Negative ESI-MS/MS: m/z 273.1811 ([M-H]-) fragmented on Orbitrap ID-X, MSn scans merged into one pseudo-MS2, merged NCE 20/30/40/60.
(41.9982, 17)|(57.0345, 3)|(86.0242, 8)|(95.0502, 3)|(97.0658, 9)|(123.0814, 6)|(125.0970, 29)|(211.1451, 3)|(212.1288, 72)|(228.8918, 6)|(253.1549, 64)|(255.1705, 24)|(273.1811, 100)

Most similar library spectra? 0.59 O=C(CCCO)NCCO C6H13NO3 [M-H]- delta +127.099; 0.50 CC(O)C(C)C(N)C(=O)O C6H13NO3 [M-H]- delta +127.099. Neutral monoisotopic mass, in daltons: 274.1893. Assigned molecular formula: C13H26N2O4. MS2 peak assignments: 255.1705 C13H23N2O3-, 212.1288 C11H18NO3-, 125.0970 C8H13O-, 97.0658 C6H9O-, 41.9982 CNO-. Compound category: Organic nitrogen compounds > Organonitrogen compounds > Amines. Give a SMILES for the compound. O=C(CCCCCCCC(=O)NCCO)NCCO. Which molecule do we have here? Adelmidrol.
